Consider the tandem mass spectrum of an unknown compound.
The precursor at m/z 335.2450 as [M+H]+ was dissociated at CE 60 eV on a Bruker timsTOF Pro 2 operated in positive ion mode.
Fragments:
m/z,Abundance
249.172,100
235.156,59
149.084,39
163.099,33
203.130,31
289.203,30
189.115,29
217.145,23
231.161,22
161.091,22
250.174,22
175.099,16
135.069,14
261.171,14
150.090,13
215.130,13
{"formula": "C18H30N4O2", "smiles": "CC(O)C1CCCN(c2cc(N3CCCC(C(C)O)C3)ncn2)C1"}
